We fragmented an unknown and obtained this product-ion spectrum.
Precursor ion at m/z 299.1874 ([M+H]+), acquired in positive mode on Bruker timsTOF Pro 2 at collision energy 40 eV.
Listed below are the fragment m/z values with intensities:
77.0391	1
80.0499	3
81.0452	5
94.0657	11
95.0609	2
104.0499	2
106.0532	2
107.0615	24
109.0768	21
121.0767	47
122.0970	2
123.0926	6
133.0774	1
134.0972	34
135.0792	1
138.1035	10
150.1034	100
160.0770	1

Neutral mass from [M+H]+: 299.1874 - 1.0073 = 298.1801 Da.
Accurate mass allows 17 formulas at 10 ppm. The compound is C17H22N4O (+2.6 ppm, 9 rings plus double bonds).
Main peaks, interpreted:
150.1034 C8H12N3+, loss of C9H11NO
134.0972 C9H12N+, loss of C8H11N3O
121.0767 C7H9N2+, loss of C10H14N2O
109.0768 C6H9N2+, loss of C11H14N2O
107.0615 C6H7N2+, loss of C11H16N2O
Likely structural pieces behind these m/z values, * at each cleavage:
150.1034 *CN1Cc2c[nH]nc2C(C)C1
121.0767 *Cc1c[nH]nc1C(C)C*
ID: Cc1ccc(NC(=O)CN2Cc3c[nH]nc3C(C)C2)cc1C  FORMULA: C17H22N4O
